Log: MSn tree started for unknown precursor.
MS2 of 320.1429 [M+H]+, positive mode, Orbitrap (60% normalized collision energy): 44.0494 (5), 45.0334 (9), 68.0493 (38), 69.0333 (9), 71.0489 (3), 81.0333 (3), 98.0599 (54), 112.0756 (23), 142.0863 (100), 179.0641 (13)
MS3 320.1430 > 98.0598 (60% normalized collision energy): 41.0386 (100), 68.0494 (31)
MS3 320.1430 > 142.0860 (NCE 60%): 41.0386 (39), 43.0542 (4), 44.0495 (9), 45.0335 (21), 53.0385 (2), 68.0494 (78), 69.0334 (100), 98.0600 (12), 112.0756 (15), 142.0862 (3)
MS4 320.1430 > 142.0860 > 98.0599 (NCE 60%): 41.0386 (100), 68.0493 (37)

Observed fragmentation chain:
C16H22N3O2S+ -(C11H14N2OS)-> C5H8NO+
C16H22N3O2S+ -(C9H10N2S)-> C7H12NO2+ -(C2H4O)-> C5H8NO+
Formula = C16H21N3O2S
Smiles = Cc1nn(CCNC(=O)C2CCOC2)c(C)c1-c1cccs1
Name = N-{2-[3,5-dimethyl-4-(thiophen-2-yl)-1H-pyrazol-1-yl]ethyl}oxolane-3-carboxamide
